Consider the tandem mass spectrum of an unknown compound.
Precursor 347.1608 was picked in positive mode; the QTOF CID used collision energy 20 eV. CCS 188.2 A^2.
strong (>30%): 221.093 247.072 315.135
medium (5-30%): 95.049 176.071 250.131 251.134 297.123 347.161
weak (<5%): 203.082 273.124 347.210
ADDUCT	[M+H]+
FORMULA	C18H22N2O5
GROUPS	carboxylic acid, amide, lactam, methoxy, benzene ring
SMILES	O=C(O)c1ccc2c(c1)CCC(NC(=O)CC1(OC)CCC1)C(=O)N2
